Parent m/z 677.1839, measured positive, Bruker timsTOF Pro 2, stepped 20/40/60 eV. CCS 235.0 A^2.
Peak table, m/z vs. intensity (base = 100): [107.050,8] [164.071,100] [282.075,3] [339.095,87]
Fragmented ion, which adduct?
[2M+H]+
Which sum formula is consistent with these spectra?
C16H13F3N2O3
Note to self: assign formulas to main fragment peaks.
339.095 C16H14F3N2O3+, 107.050 C7H7O+
Can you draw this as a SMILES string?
NC(=O)COc1cccc(CNC(=O)c2cc(F)c(F)c(F)c2)c1
